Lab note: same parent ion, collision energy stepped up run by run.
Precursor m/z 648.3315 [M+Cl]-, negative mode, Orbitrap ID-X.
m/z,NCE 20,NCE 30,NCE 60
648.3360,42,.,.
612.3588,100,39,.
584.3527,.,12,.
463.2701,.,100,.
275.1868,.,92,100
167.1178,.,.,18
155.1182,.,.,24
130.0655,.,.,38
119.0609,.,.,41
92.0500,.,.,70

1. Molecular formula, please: C36H47N5O4
2. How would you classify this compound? Organic acids and derivatives > Carboxylic acids and derivatives > Amino acids, peptides, and analogues
3. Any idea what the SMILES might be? CC(C)(C)NC(=O)C1CN(Cc2cccnc2)CCN1CC(O)CC(Cc1ccccc1)C(=O)NC1c2ccccc2CC1O
4. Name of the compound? indinavir
